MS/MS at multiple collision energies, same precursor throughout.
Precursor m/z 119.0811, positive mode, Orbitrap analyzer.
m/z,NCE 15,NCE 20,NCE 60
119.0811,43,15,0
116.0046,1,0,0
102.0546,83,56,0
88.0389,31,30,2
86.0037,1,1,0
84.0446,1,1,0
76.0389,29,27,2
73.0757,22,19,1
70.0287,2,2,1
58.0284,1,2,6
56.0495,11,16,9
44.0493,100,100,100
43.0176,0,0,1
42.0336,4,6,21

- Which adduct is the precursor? [M+H]+
- Propose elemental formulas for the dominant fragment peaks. 102.0546 C4H8NO2+; 88.0389 C3H6NO2+; 76.0389 C2H6NO2+; 73.0757 C3H9N2+; 56.0495 C3H6N+; 44.0493 C2H6N+; 42.0336 C2H4N+
- Molecular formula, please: C4H10N2O2
- Propose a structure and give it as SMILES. CNCC(N)C(=O)O
- What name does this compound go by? alpha-Amino-beta-methylaminopropionic acid
